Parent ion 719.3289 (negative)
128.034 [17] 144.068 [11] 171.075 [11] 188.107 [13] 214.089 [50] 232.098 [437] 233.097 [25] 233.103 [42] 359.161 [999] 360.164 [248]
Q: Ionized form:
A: [2M-H]-
Q: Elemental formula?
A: C19H24N2O5
Q: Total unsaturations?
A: 9
Q: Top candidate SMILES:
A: O=C(O)CC1CN(C(=O)C2CC(=O)N(CCc3ccccc3)C2)CCO1
Q: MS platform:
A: Bruker timsTOF Pro 2
Q: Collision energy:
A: 20/40/60 eV combined
Q: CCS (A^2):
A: 260.4
